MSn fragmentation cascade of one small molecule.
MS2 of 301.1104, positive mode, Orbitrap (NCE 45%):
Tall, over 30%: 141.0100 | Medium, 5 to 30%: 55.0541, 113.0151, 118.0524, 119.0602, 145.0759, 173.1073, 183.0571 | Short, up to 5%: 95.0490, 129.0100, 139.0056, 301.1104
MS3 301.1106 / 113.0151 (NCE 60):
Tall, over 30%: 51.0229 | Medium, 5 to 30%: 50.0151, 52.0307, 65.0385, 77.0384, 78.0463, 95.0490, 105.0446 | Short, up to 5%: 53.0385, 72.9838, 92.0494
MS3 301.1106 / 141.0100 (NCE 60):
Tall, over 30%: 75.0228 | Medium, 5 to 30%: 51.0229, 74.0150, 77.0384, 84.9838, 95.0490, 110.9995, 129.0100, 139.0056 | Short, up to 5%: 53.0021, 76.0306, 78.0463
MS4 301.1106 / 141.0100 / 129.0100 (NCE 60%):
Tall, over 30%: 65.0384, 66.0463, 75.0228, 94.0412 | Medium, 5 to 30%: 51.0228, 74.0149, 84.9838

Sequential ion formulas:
C17H18ClN2O+, minus C11H12N2O gives C6H6Cl+
C17H18ClN2O+, minus C10H12N2 gives C7H6ClO+, minus C gives C6H6ClO+
Which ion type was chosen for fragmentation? [M+H]+
Chemical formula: C17H17ClN2O
Top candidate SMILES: Clc1ccc(OCCCCn2cnc3ccccc32)cc1
